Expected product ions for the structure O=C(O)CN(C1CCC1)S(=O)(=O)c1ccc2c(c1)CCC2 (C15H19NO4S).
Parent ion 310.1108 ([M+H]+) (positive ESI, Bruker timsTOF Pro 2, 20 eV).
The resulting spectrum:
M/Z = 181.0320 210.0582 117.0704 84.0814 228.0696 264.1041 256.0649 115.0547 235.0756 240.0721
I = 100 55 37 23 12 9 5 4 2 2
CCS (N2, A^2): 165.8
